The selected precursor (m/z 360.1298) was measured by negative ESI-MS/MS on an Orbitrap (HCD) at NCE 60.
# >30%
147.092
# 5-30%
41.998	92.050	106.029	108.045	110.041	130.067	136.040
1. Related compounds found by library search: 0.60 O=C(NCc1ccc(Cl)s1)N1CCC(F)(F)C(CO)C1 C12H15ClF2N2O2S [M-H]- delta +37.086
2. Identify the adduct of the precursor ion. [M+Cl]-
3. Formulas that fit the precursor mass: C16H21F2N3O2 (+0.7 ppm), C11H22ClF2N7 (+3.3 ppm), C19H20FN3O (+4.2 ppm); 17 CHNOPSFCl formulas within 5 ppm
4. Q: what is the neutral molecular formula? C16H21F2N3O2
5. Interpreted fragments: 147.092 C9H11N2-, 136.040 C7H6NO2-, 130.067 C6H9FNO-, 108.045 C6H6NO-, 92.050 C6H6N-
6. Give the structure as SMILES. O=C(Nc1cnc2c(c1)CCCC2)N1CCC(F)(F)C(CO)C1
